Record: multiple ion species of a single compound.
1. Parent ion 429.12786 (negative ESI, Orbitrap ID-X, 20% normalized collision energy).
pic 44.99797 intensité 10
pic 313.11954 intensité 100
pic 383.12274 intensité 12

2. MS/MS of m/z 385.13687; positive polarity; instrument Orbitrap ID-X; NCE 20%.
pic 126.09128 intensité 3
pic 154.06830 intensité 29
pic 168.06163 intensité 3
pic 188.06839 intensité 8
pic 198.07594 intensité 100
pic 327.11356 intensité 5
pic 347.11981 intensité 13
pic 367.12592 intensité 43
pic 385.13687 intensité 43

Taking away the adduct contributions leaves 384.1297 from 429.12786 as [M+HCOO]-, 384.1296 from 385.13687 as [M+H]+.
Formula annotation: C18H19F3N2O4
Fragment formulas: from the [M+H]+ precursor, 367.12592 C18H18F3N2O3+, 347.11981 C18H17F2N2O3+, 327.11356 C18H16FN2O3+, 188.06839 C9H9F3N+
Which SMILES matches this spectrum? C1COCCC1c1nc(C(=O)NCC(O)(c2ccccc2)C(F)(F)F)co1
